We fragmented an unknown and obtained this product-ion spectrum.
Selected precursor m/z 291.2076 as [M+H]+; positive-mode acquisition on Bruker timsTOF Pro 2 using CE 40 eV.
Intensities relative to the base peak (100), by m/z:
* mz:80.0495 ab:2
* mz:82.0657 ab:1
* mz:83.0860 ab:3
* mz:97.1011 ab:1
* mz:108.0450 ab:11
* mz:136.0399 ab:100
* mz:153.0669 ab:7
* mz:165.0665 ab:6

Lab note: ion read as [M+H]+, so M = 291.2076 - 1.0073 = 290.2003 Da.
Tolerance 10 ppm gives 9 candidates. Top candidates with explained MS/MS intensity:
C10H26N8S +0.7 ppm, 92%
C17H26N2O2 +3.1 ppm, 100%
C12H27ClN6 +6.0 ppm, 99%
C10H23FN8O +8.4 ppm, 92%
Fragment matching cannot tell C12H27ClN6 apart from C17H26N2O2; the correct formula is C17H26N2O2 (+3.1 ppm, RDBE 6).
Interpreting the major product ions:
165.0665 C8H9N2O2+, loss of C9H18
153.0669 C7H9N2O2+, loss of C10H18
136.0399 C7H6NO2+, loss of C10H21N
108.0450 C6H6NO+, loss of C11H21NO
83.0860 C6H11+, loss of C11H16N2O2
Fragment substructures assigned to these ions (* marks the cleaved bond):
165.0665 *CN(*)C(=O)c1cc(C2CC2)no1
153.0669 *N(*)C(=O)c1cc(C2CC2)no1
136.0399 *C(=O)c1cc(C2CC2)no1
108.0450 *c1cc(C2CC2)no1
Best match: 1-(3-cyclopropyl-1,2-oxazole-5-carbonyl)-2-(2-methylpropyl)azepane (C17H26N2O2), SMILES CC(C)CC1CCCCCN1C(=O)c1cc(C2CC2)no1
